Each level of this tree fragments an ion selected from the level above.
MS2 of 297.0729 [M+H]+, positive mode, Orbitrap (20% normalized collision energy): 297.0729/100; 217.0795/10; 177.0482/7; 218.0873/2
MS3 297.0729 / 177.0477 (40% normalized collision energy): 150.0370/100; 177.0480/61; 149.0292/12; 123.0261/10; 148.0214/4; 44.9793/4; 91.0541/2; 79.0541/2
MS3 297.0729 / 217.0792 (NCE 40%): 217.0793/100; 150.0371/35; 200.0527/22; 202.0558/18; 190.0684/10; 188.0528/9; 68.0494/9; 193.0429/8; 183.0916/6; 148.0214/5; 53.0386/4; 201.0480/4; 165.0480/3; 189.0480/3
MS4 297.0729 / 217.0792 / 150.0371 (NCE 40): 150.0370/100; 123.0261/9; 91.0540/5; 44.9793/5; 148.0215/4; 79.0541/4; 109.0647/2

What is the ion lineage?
C13H17N2O2S2+, minus C4H8O2S gives C9H9N2S+
C13H17N2O2S2+, minus CH4O2S gives C12H13N2S+, minus C4H5N gives C8H8NS+
Best-fit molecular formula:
C13H16N2O2S2
Best-matching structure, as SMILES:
Cc1cccc2nc(N3CCC(S(C)(=O)=O)C3)sc12
